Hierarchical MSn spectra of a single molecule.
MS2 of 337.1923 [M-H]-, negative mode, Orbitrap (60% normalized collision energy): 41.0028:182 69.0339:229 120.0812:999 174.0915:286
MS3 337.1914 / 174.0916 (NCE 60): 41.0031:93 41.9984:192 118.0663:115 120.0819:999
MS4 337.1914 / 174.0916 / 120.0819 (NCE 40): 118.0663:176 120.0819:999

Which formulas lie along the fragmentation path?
C21H25N2O2-, minus C10H13NO gives C11H12NO-, minus C3H2O gives C8H10N-
Q: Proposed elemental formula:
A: C21H26N2O2
Q: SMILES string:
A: Cc1ccc(NC(=O)CCCC(=O)Nc2ccc(C)c(C)c2)cc1C
